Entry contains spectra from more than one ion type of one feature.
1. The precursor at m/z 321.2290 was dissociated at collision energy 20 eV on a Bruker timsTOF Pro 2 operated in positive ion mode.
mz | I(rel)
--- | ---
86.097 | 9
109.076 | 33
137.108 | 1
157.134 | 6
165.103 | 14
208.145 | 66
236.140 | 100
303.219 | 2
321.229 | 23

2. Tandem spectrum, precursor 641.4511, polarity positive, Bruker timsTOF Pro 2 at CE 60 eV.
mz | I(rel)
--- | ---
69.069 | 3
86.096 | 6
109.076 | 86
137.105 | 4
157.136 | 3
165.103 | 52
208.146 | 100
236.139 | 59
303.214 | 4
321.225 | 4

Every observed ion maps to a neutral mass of 320.2217 from 321.2290 as [M+H]+, 320.2219 from 641.4511 as [2M+H]+.
MolecularFormula: C17H28N4O2. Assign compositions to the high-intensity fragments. from the [2M+H]+ precursor, 236.139 C12H18N3O2+; 208.146 C11H18N3O+; 165.103 C9H13N2O+; 109.076 C6H9N2+; 86.096 C5H12N+. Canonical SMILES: Cc1n[nH]c(C)c1CC(C)C(=O)NC(C)C(=O)NC1CCCC1. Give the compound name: N-[1-(cyclopentylcarbamoyl)ethyl]-3-(3,5-dimethyl-1H-pyrazol-4-yl)-2-methylpropanamide.
